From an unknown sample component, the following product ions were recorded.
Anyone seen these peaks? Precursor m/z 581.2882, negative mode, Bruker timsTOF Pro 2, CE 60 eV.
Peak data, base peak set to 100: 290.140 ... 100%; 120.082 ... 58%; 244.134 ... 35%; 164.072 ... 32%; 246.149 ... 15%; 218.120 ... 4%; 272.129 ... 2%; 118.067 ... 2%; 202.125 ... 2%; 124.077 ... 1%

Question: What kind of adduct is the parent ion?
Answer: [2M-H]-
Question: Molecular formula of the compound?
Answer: C16H21NO4
Question: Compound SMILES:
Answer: CC1CC(C(=O)Nc2cccc(CCC(=O)O)c2)CCO1
Question: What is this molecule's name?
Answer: 3-[3-(2-methyloxane-4-amido)phenyl]propanoic acid
